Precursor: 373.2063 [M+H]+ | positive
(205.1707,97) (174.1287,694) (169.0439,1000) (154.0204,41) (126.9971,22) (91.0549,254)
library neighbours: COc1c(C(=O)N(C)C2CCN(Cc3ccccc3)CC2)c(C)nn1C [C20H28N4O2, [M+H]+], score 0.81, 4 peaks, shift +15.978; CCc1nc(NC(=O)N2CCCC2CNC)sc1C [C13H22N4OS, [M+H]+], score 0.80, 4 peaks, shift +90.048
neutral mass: 372.1984
formula: C20H28N4OS
precursor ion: C20H29N4OS+
rdbe: 9
smiles: CC(C)c1cnc(NC(=O)N(C)C2CCN(Cc3ccccc3)CC2)s1
name: 1-(1-benzylpiperidin-4-yl)-1-methyl-3-[5-(propan-2-yl)-1,3-thiazol-2-yl]urea
instrument: Bruker timsTOF Pro 2
collision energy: 40 eV
ccs: 190.6
